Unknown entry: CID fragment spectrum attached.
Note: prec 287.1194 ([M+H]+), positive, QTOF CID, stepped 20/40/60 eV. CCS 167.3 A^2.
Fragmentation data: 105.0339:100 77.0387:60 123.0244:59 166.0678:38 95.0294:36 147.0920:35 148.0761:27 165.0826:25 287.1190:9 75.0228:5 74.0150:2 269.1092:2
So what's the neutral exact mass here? 286.1118. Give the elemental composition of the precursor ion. C16H16FN2O2+. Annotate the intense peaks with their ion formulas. 166.0678 C9H9FNO+, 123.0244 C7H4FO+, 105.0339 C7H5O+, 95.0294 C6H4F+, 77.0387 C6H5+. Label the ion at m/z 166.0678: C9H9FNO+. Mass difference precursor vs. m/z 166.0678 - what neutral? C7H7NO. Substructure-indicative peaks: 105.0339 = benzoyl, 77.0387 = phenyl. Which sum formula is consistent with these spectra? C16H15FN2O2. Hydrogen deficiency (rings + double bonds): 10. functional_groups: amide; benzene ring; aryl fluoride. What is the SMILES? O=C(NCCNC(=O)c1ccc(F)cc1)c1ccccc1. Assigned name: N-{2-[(4-fluorophenyl)formamido]ethyl}benzamide.
